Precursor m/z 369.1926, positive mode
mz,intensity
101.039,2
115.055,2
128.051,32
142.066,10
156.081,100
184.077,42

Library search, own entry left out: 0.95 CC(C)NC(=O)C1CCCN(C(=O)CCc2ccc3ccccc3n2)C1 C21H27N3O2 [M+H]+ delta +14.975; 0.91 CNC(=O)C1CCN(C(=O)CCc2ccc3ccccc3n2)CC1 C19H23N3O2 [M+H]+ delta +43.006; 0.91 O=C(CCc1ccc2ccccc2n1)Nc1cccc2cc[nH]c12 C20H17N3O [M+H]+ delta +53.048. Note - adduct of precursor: [M+H]+. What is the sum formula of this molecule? C20H24N4O3. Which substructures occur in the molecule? amide, benzene ring, pyridine, pyrrolidine. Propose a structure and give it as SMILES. C(NC(=O)CCc1ccc2ccccc2n1)C(=O)N1CCCC1C(=O)NC. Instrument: Bruker timsTOF Pro 2. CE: 60 eV. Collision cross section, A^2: 183.8.
